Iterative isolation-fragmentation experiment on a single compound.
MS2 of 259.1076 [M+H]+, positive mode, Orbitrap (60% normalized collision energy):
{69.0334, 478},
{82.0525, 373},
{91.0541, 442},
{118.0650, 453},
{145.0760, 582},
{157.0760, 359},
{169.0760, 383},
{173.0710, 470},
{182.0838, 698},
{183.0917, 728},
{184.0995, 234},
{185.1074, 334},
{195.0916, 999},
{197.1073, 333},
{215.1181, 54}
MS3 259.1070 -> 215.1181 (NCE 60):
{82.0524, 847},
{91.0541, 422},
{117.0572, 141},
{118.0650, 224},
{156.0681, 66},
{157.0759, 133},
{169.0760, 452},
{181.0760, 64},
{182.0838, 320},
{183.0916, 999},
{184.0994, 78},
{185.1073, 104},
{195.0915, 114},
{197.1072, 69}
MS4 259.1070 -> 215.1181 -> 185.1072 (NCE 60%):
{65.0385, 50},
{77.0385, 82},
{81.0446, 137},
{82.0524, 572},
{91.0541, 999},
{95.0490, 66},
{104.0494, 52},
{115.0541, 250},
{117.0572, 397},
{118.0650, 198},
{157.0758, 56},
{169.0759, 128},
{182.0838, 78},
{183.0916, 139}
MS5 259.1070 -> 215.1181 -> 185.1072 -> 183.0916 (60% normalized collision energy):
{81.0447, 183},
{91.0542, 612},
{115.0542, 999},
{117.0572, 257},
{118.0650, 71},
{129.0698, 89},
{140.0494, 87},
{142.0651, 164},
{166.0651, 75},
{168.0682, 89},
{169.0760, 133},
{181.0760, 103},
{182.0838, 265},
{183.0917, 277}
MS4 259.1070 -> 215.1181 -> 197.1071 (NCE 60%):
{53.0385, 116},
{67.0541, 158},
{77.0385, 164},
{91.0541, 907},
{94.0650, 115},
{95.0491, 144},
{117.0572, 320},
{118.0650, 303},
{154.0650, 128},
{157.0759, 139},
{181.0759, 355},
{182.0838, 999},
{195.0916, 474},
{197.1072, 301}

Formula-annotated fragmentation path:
C14H15N2O3+ -(CO2)-> C13H15N2O+ -(CH2O)-> C12H13N2+ -(H2)-> C12H11N2+
C14H15N2O3+ -(CO2)-> C13H15N2O+ -(H2O)-> C13H13N2+
1. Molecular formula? C14H14N2O3
2. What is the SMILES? C(=O)(O)C1CCOC1c1nccn1-c1ccccc1
